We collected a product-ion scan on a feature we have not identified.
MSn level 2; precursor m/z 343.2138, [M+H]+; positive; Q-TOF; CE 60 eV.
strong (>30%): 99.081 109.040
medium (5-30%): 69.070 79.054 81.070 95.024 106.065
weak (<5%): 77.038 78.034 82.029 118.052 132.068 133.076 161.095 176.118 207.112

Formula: C19H26N4O2
Smiles: C1CC(Cn2ncc(C(=O)N(C)C(C)c3ccccn3)c2C)CCO1
